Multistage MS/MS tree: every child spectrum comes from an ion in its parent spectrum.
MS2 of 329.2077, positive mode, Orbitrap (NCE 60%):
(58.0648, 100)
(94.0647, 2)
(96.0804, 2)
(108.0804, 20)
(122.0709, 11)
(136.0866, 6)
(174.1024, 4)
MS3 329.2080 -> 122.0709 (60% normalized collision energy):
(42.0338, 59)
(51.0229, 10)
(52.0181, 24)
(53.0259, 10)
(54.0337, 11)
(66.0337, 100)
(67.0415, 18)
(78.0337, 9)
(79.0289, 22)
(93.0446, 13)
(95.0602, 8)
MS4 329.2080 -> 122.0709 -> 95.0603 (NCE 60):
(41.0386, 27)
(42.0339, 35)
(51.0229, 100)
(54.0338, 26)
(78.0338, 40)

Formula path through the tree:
C17H25N6O+ -(C11H17N3O)-> C6H8N3+ -(CHN)-> C5H7N2+
Adduct: [M+H]+. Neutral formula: C17H24N6O. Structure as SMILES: Cc1ccc(N2CC3CN(Cc4nc(C(C)C)no4)CC3C2)nn1.
